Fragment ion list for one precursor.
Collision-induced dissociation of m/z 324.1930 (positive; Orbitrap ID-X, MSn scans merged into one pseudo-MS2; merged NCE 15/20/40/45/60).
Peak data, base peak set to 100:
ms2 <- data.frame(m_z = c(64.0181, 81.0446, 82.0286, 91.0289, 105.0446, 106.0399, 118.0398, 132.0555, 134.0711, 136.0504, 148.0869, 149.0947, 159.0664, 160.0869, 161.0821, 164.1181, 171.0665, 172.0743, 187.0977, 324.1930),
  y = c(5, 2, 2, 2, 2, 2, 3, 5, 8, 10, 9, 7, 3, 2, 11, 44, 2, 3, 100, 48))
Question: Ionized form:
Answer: [M+H]+
Question: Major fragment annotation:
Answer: 187.0977 C10H11N4+, 164.1181 C9H14N3+, 161.0821 C8H9N4+, 149.0947 C8H11N3+, 148.0869 C8H10N3+, 134.0711 C7H8N3+, 132.0555 C7H6N3+, 64.0181 C4H2N+
Question: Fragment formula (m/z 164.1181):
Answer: C9H14N3+
Question: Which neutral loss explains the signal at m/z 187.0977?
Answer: C7H11N3
Question: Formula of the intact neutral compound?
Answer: C17H21N7
Question: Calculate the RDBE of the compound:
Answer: 11
Question: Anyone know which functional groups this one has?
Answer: piperazine; pyrazole; pyrimidine
Question: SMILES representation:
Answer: CCc1c(C)ncnc1N1CCN(c2nccn3nccc23)CC1
